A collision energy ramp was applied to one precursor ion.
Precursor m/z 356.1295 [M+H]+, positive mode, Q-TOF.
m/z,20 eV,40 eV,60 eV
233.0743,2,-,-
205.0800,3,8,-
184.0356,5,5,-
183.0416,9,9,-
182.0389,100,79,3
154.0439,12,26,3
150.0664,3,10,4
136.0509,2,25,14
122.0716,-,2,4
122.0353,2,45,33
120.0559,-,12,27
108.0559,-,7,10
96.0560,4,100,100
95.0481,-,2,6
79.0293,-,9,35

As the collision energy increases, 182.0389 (C7H8N3OS+) gives way to 96.0560 (C4H6N3+) as the dominant ion.
Q: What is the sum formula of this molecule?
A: C16H17N7OS
Q: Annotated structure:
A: Cc1ccc(-n2nnnc2SC(C)C(=O)Nc2ncccn2)c(C)c1
